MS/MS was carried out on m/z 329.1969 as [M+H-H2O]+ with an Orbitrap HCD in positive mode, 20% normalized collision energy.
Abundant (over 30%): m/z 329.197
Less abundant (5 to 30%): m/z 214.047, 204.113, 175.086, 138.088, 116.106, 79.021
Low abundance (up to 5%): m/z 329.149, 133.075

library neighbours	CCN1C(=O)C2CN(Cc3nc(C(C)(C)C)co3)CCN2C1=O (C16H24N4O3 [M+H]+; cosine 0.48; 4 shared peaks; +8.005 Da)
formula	C18H26N4O3
groups	amide; pyridine; morpholine
smiles	CC(=O)NC1(C(=O)Nc2ccc(N3CCOCC3)cn2)CCCCC1
